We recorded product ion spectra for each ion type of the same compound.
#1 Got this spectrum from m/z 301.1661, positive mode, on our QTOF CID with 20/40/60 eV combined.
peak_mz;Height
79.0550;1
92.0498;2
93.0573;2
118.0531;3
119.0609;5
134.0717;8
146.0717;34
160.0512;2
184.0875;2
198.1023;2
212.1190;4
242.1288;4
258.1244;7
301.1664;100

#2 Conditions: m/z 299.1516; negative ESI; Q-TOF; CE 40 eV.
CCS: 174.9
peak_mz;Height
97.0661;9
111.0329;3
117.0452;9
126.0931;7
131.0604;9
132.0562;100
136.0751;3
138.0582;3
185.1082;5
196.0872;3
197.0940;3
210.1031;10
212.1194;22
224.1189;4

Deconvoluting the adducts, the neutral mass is 300.1588 from 301.1661 as [M+H]+, 300.1589 from 299.1516 as [M-H]-.
1. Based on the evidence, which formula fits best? C16H20N4O2
2. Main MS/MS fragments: from the [M+H]+ precursor, 258.1244 C14H16N3O2+, 212.1190 C13H14N3+, 146.0717 C8H8N3+, 134.0717 C7H8N3+, 119.0609 C7H7N2+
3. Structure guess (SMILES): CNC(=O)C12CCOCC1CN(c1cc(C)ncc1C#N)C2
